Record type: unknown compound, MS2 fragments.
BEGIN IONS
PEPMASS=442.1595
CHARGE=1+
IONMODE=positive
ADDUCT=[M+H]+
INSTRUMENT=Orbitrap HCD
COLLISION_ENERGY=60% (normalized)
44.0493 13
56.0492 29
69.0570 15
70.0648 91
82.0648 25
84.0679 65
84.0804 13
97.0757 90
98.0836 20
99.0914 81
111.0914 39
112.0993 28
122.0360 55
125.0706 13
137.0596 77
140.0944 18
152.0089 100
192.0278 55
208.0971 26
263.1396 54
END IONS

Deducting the [M+H]+ adduct from the precursor gives 442.1595 - 1.0073 = 441.1522 Da.
formula_candidates=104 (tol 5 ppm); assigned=C23H24FN3O3S; error=0.0 ppm; rdbe=13
Proposed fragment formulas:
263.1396 C14H19N2O3+, loss of C9H6FNS
192.0278 C10H7FNS+, loss of C13H18N2O3
137.0596 C8H9O2+, loss of C15H16FN3OS
99.0914 C5H11N2+, loss of C18H14FNO3S
97.0757 C5H9N2+, loss of C18H16FNO3S
84.0679 C4H8N2+, loss of C19H17FNO3S
70.0648 C4H8N+, loss of C19H17FN2O3S
Best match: COc1ccccc1OCC(=O)N1CCN(Cc2nc(-c3ccc(F)cc3)cs2)CC1 [C23H24FN3O3S]
